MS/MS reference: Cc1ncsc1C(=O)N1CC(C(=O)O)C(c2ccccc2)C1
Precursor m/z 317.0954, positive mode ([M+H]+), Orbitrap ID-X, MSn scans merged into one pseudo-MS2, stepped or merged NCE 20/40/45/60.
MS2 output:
small peaks [<5%]:
115.0542 [C9H7+] / 91.0542 [C7H7+] / 117.0698 [C9H9+] / 144.0808 [C10H10N+] / 299.0848 [C16H15N2O2S+] / 127.0542 [C10H7+]
mid-size peaks [5-30%]:
128.0620 [C10H8+] / 100.0215 [C4H6NS+] / 145.0648 [C10H9O+] / 174.0915 [C11H12NO+]
big peaks [>30%]:
126.0008 [C5H4NOS+] / 70.9949 / 317.0954 [C16H17N2O3S+] / 44.9794 / 98.0059 [C4H4NS+] / 129.0698 [C10H9+]
